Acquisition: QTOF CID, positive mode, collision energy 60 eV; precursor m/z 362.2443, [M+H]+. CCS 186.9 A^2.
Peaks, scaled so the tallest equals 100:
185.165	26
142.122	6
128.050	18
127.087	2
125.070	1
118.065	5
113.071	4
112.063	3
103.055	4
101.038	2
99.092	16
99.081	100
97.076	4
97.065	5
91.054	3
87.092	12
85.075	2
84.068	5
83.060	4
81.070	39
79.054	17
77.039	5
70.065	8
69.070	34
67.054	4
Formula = C20H31N3O3
Groups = methoxy; tertiary amine; urea; benzene ring; piperazine
Smiles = COC(CNC(=O)N1CCN(CC2CCOCC2)CC1)c1ccccc1
